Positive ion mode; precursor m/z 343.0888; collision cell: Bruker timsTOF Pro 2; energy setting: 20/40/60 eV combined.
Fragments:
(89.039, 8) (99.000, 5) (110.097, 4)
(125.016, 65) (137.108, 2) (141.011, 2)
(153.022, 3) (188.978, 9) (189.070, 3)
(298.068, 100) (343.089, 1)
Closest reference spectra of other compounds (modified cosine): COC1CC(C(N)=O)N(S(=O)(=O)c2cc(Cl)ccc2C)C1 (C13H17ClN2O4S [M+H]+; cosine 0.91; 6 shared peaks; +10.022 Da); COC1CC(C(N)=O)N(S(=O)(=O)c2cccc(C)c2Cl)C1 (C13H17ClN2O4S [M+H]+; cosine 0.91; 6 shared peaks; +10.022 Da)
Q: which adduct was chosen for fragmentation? [M+H]+
Neutral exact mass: 342.0805
Formula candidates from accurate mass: C13H18N4O3S2 (-1.5 ppm), C15H19ClN2O3S (+3.0 ppm), C16H14N4O3S (+8.4 ppm); 102 CHNOPSFCl formulas within 10 ppm
What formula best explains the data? C15H19ClN2O3S
Proposed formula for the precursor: C15H20ClN2O3S+
Peak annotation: 298.068 C14H17ClNO2S+, 188.978 C7H6ClO2S+, 125.016 C7H6Cl+, 110.097 C7H12N+, 89.039 C7H5+
Determine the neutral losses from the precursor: CH3NO (formamide (or NH3 + CO)) to 298.068
Identify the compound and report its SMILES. Cc1cccc(Cl)c1S(=O)(=O)N1CC2CCCC2C1C(N)=O
Known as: 2-(2-chloro-6-methylbenzenesulfonyl)-octahydrocyclopenta[c]pyrrole-1-carboxamide
